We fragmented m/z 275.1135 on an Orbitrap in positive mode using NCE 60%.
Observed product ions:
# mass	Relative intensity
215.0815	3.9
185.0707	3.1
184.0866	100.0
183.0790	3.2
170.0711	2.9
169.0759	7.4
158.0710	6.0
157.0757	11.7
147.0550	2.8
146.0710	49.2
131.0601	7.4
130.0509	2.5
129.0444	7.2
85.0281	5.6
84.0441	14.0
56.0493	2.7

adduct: [M+H]+
fragments: 184.0866 C11H10N3+, 169.0759 C11H9N2+, 158.0710 C9H8N3+, 157.0757 C10H9N2+, 146.0710 C8H8N3+, 131.0601 C8H7N2+, 129.0444 C8H5N2+, 84.0441 C4H6NO+
formula: C13H14N4O3
rdbe: 9
groups: carboxylic acid, amide, benzene ring, pyrimidine
smiles: NC(=O)CCC(Nc1ncnc2ccccc12)C(=O)O
